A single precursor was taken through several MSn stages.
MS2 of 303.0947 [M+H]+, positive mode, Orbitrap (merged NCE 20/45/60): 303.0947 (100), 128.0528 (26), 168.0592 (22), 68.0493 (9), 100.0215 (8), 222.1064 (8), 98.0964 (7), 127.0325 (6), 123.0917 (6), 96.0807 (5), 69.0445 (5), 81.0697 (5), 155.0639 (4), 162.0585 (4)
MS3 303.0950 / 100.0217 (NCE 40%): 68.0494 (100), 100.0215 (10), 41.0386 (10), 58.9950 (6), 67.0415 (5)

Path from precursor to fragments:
C11H19N4O2S2+, minus C7H13N3O2S gives C4H6NS+
formula	C11H18N4O2S2
smiles	NS(=O)(=O)CC1CCCN(c2nc(C3CC3)ns2)C1
